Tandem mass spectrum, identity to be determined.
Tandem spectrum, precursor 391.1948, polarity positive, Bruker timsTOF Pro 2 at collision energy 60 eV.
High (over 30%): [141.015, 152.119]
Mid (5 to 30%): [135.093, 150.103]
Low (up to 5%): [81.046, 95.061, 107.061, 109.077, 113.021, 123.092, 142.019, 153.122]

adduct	[M+H]+
precursor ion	C20H25F2N4O2+
formula	C20H24F2N4O2
rdbe	10
smiles	c1(F)cccc(F)c1C(=O)NC(C(=O)N1CCC(c2ccn[nH]2)CC1)C(C)C
